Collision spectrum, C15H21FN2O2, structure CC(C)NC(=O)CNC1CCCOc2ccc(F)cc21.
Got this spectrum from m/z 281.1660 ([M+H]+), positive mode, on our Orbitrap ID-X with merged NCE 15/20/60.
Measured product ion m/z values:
60.0807=0.09 <C3H10N+>,109.0446=0.73 <C7H6F+>,115.0541=0.03 <C9H7+>,117.0698=0.04 <C9H9+>,117.1023=1.00 <C5H13N2O+>,125.0396=0.16 <C7H6FO+>,137.0761=0.07 <C9H10F+>,165.0712=0.75 <C10H10FO+>,281.1663=0.04 <C15H22FN2O2+>
